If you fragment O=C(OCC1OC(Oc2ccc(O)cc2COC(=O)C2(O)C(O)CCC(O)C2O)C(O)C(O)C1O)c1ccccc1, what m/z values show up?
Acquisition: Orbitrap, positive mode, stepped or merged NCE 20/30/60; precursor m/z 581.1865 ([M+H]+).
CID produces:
ions = [(103.039,18,"C4H7O3+"),(105.033,100,"C7H5O+"),(121.028,66,"C7H5O2+"),(123.044,43,"C7H7O2+"),(147.044,28,"C9H7O2+"),(249.075,27,"C13H13O5+"),(267.086,88,"C13H15O6+")]
